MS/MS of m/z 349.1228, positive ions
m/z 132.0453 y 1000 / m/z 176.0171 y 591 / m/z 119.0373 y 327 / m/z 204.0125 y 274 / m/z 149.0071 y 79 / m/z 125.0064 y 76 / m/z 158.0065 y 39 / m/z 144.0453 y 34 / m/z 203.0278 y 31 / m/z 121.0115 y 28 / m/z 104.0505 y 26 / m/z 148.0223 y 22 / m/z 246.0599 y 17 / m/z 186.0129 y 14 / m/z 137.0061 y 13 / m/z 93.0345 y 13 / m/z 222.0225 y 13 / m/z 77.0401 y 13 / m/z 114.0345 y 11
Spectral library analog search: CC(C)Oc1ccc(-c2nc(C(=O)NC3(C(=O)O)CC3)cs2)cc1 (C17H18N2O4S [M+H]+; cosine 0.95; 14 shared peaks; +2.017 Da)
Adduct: [M+H]+
Which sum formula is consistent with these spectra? C17H20N2O4S
Exercise: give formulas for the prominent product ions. 204.0125 C10H6NO2S+, 203.0278 C10H7N2OS+, 176.0171 C9H6NOS+, 158.0065 C9H4NS+
Can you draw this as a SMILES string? CC(C)Oc1ccc(-c2nc(C(=O)NC(C)(C)C(=O)O)cs2)cc1
MS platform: Bruker timsTOF Pro 2
Energy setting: 60 eV
